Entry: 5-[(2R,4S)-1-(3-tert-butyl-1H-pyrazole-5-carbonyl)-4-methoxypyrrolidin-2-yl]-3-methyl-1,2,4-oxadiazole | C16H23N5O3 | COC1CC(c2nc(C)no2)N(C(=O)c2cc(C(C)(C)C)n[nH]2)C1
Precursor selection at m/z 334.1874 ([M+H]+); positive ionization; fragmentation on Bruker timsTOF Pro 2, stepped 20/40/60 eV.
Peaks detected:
moz <- c(95.0250, 100.0766, 108.0690, 136.0639, 151.0871, 250.1556, 334.1878)
int <- c(2, 3, 5, 6, 100, 33, 22)
label <- c("C4H3N2O+", "C5H10NO+", "C6H8N2+", NA, "C8H11N2O+", "C13H20N3O2+", "C16H24N5O3+")
